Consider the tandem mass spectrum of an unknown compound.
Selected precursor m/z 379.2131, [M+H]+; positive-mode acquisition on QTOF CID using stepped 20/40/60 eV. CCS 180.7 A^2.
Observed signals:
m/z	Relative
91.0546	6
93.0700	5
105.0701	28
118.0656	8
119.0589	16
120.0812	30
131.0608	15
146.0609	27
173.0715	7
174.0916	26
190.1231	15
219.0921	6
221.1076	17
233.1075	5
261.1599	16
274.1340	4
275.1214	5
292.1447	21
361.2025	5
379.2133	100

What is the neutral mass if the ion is [M+H]+? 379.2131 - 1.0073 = 378.2058 Da.
51 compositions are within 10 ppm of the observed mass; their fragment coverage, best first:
C22H26N4O2 +0.7 ppm, 92%
C15H23FN10O +4.7 ppm, 83%
C12H24F2N10O2 +1.7 ppm, 74%
C20H31N2O3P -3.7 ppm, 72%
The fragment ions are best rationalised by C22H26N4O2 (delta +0.7 ppm, RDBE 12).
Fragment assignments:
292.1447 C18H18N3O+, loss of morpholine (C4H9NO)
261.1599 C15H21N2O2+, loss of C7H6N2
190.1231 C12H16NO+, loss of C10H11N3O
174.0916 C11H12NO+, loss of C11H15N3O
146.0609 C9H8NO+, loss of C13H19N3O
131.0608 C8H7N2+, loss of C14H20N2O2
120.0812 C8H10N+, loss of C14H17N3O2
119.0589 C7H7N2+, loss of C15H20N2O2
105.0701 C8H9+, loss of C14H18N4O2
Our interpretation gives 3-(1H-1,3-benzodiazol-1-yl)-N-({2-[(morpholin-4-yl)methyl]phenyl}methyl)propanamide (C22H26N4O2): O=C(CCn1cnc2ccccc21)NCc1ccccc1CN1CCOCC1
